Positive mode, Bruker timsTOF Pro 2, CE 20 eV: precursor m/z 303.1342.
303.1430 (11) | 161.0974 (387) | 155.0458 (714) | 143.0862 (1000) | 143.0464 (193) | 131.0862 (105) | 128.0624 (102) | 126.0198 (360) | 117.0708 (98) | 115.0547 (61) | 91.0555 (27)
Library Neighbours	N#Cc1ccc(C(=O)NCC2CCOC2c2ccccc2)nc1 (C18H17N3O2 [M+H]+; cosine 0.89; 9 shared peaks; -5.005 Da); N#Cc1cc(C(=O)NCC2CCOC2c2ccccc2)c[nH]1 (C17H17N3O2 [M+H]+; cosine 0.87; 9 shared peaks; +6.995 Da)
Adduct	[M+H]+
Candidate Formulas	C16H18N2O4 (+0.9 ppm), C9H18N8O2S (-1.4 ppm), C16H19ClN4 (-9.6 ppm); 41 CHNOPSFCl formulas within 10 ppm
Formula	C16H18N2O4
Fragments	161.0974 C11H13O+, 155.0458 C6H7N2O3+, 143.0862 C11H11+
Smiles	c1ccccc1C1OCCC1CNC(=O)c1cc(OC)no1
